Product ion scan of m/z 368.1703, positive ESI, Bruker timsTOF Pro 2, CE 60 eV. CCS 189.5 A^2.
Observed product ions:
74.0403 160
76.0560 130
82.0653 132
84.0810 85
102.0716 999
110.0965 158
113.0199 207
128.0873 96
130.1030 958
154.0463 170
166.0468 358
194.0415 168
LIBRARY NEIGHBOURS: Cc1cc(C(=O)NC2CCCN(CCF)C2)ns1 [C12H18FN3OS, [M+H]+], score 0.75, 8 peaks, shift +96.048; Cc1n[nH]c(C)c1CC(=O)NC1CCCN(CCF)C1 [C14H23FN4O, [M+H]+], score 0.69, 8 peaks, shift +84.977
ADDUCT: [M+H]+
NEUTRAL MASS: 367.1620
CANDIDATE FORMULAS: C16H27F2NO4S (+0.4 ppm), C17H20F3N5O (+2.8 ppm), C13H26ClF4N3O2 (-5.3 ppm), C10H25F3N5O4P (+9.3 ppm); 55 CHNOPSFCl formulas within 10 ppm
FORMULA: C17H20F3N5O
PRECURSOR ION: C17H21F3N5O+
FRAGMENTS: 130.1030 C7H13FN+; 113.0199 C6H3F2+; 110.0965 C7H12N+; 102.0716 C5H9FN+; 74.0403 C3H5FN+
SMILES: Cc1c(C(=O)NC2CCCN(CCF)C2)nnn1-c1ccc(F)c(F)c1
